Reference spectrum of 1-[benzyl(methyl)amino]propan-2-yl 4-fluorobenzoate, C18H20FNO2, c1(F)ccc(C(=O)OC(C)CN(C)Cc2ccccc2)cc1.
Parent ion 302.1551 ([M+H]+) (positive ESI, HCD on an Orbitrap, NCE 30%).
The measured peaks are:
91.054/100 C7H7+
162.128/55 C11H16N+
181.066/46 C10H10FO2+
123.024/37 C7H4FO+
119.086/13 C9H11+
72.081/7 C4H10N+
302.155/5 C18H21FNO2+
44.050/5 C2H6N+
